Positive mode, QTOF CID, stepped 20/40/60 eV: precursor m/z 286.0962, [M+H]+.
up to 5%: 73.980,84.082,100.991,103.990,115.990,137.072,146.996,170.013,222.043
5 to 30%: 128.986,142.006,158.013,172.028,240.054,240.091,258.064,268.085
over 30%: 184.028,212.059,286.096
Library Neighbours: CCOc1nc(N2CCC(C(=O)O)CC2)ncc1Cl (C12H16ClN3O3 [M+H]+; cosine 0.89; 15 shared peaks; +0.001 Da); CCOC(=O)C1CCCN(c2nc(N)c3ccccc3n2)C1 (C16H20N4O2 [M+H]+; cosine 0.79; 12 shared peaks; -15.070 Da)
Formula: C12H16ClN3O3
Neutral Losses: H2O (water) to 268.085, C2H6O (ethanol) to 240.054
Groups: carboxylic acid; piperidine; pyrimidine; aryl chloride
Smiles: CCOc1nc(N2CCCC(C(=O)O)C2)ncc1Cl
Name: 1-(5-chloro-4-ethoxypyrimidin-2-yl)piperidine-3-carboxylic acid
